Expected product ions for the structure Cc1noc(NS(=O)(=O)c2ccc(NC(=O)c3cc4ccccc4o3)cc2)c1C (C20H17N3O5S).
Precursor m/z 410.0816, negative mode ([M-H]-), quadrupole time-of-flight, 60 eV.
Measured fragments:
Product m/z    Intensity      Ion
117.0346       1.00           C8H5O-
197.0024       0.17           C7H5N2O3S-
134.0251       0.06
133.0409       0.05
236.0718       0.03           C15H10NO2-
208.0770       0.03           C14H10NO-
105.0455       0.03
153.9967       0.02           C6H4NO2S-
CCS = 204.8
